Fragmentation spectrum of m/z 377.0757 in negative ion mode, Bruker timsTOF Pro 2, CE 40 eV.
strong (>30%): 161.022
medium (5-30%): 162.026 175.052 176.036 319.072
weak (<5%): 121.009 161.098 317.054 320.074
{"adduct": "[M-H]-", "candidate_formulas": "C18H13F3N2O4 (+0.6 ppm), C18H19ClF4S (-0.6 ppm), C14H12F2N8OS (+1.8 ppm), C15H14F4N2O5 (-2.4 ppm); 167 CHNOPSFCl formulas within 10 ppm", "formula": "C18H13F3N2O4", "groups": "amide, imide, benzene ring, trifluoromethyl", "smiles": "CN1C(=O)c2ccc(NC(=O)COc3cccc(C(F)(F)F)c3)cc2C1=O"}
